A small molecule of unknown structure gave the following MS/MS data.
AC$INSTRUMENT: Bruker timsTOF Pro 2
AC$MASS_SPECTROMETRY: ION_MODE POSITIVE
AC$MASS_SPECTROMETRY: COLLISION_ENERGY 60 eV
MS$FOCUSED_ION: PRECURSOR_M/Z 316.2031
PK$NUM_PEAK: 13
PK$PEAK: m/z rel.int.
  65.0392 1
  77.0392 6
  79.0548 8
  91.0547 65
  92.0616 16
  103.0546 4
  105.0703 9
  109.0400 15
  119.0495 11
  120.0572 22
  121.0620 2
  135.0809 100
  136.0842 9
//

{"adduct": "[M+H]+", "formula": "C18H25N3O2", "smiles": "COc1ccc(CN(C)C(=O)c2cn(C(C)C)nc2C)cc1C"}
